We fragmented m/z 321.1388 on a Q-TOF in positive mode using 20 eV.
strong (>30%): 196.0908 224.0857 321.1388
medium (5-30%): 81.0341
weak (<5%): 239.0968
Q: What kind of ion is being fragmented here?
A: [M+H]+
Q: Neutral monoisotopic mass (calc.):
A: 320.1307
Q: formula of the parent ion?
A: C15H21N4O2S+
Q: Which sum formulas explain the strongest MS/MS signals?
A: 224.0857 C10H14N3OS+, 196.0908 C9H14N3S+, 81.0341 C5H5O+
Q: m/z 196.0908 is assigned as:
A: C9H14N3S+
Q: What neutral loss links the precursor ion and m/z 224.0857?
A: C5H7NO
Q: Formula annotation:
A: C15H20N4O2S
Q: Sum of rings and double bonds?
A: 8
Q: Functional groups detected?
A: amide, aniline nitrogen, pyrrolidine, furan
Q: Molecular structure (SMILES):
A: CC(C)c1nnc(N2CCCC2C(=O)NCc2ccco2)s1
